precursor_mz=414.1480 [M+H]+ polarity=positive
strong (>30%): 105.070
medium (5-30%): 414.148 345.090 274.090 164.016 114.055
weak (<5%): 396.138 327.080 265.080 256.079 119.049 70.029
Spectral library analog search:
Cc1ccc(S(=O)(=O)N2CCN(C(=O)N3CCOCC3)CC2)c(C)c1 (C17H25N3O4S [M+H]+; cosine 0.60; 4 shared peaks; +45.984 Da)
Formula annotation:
C21H23N3O4S
Assigned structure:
Cc1cccc(CN2N=C(C(=O)N3CCOCC3)S(=O)(=O)c3ccc(C)cc32)c1
Which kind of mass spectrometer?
Orbitrap ID-X
Which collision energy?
NCE 30%
